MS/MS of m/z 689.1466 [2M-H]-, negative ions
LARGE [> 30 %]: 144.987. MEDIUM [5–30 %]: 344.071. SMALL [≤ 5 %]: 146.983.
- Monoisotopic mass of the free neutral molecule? 345.0779
- Identify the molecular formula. C15H17ClFNO5
- Structural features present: carboxylic acid; amide; benzene ring; aryl fluoride; aryl chloride
- Structure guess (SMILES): C1COCCC1N(CC(=O)O)C(=O)COc1ccc(F)c(Cl)c1
- MS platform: Bruker timsTOF Pro 2
- Which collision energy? 40 eV
- CCS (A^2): 255.3
